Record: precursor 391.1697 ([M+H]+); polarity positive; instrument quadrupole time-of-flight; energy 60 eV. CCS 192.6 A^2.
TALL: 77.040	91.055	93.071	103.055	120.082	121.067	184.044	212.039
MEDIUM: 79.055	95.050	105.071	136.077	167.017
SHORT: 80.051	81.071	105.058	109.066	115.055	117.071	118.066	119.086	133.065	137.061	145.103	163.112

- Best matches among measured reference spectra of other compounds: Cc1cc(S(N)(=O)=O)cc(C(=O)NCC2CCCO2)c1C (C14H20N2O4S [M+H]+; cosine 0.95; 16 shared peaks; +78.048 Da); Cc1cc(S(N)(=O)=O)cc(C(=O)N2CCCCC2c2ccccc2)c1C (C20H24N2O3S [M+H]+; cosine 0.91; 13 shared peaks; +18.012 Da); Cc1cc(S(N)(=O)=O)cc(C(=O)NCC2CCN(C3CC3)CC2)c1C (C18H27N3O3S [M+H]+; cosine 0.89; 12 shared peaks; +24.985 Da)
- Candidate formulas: C20H26N2O4S (+2.8 ppm), C15H24F2N6O2S (-6.5 ppm), C20H29ClF2OS (+7.3 ppm), C15H31ClO9 (-8.3 ppm), C16H28ClN4O3P (+9.4 ppm); 118 CHNOPSFCl formulas within 10 ppm
- Based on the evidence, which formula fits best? C20H26N2O4S
- What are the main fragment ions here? 212.039 C9H10NO3S+; 120.082 C8H10N+; 103.055 C8H7+
- Peaks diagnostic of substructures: 77.040 = phenyl
- Report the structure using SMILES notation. Cc1ccc(C2CCCCCN2C(=O)c2cc(S(N)(=O)=O)cc(C)c2C)o1
- Exam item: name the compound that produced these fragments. 3,4-dimethyl-5-[2-(5-methylfuran-2-yl)azepane-1-carbonyl]benzene-1-sulfonamide
